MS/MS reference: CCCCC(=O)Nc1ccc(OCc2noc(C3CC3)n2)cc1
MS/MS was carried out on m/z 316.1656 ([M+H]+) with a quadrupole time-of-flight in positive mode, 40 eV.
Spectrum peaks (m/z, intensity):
Big peaks, > 30 % | 147.057 164.083
Mid-size peaks, 5–30 % | 92.050 94.066 95.062 109.053 110.060 119.061 122.061 123.057 134.072 136.088 137.072 146.072 165.076
CCS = 186.1
